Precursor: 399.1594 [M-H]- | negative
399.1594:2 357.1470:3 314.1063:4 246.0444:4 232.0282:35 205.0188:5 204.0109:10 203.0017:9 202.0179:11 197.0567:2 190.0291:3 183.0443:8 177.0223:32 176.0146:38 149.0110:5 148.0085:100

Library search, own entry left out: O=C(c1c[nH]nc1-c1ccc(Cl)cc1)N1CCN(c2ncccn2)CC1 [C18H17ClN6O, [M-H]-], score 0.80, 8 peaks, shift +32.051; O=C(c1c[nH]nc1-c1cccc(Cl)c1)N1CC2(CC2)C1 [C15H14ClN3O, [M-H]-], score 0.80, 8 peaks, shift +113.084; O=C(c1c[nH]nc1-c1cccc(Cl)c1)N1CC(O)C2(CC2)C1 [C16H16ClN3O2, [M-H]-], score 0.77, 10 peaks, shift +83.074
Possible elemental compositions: C21H25ClN4O2 (+0.2 ppm), C27H25FS (+1.4 ppm), C12H26F2N8OS2 (+6.9 ppm), C18H35Cl2O3P (-8.5 ppm); 121 CHNOPSFCl formulas within 10 ppm
Which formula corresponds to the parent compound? C21H25ClN4O2
What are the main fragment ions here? 232.0282 C11H7ClN3O-, 205.0188 C10H6ClN2O-, 203.0017 C10H4ClN2O-, 202.0179 C10H5ClN3-, 177.0223 C9H6ClN2-
Rings/DBs: 11
Putative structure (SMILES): CC(=O)N1CCN(C(=O)c2c[nH]nc2-c2cccc(Cl)c2)CC12CCCCC2
Which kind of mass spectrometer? Bruker timsTOF Pro 2
Which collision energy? 60 eV
Collision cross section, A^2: 207.6
